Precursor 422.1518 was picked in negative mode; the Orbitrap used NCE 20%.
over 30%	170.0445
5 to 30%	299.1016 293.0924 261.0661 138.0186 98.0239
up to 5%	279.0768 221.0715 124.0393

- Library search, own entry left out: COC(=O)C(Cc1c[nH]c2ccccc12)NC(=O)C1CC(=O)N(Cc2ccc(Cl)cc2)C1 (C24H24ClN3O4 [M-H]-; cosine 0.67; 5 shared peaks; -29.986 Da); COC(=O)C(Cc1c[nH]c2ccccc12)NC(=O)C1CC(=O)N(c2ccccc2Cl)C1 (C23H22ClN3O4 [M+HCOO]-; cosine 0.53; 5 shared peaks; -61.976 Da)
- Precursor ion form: [M-H]-
- Which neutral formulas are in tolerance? C23H22FN3O4 (-0.8 ppm), C10H21F4N9O5 (-2.6 ppm), C20H29ClF3NOS (-4.7 ppm); 86 CHNOPSFCl formulas within 5 ppm
- Which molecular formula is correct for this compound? C23H22FN3O4
- Which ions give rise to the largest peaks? 299.1016 C16H15N2O4-, 170.0445 C7H8NO4-, 124.0393 C6H6NO2-, 98.0239 C4H4NO2-
- Note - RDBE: 14
- Assign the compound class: Peptidomimetics / Hybrid peptides
- Structural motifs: ester; amide; lactam; methoxy; benzene ring; indole; aryl fluoride
- Name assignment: EiM08-09419
- What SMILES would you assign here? COC(=O)C(Cc1c[nH]c2ccccc12)NC(=O)C1CC(=O)N(c2ccccc2F)C1
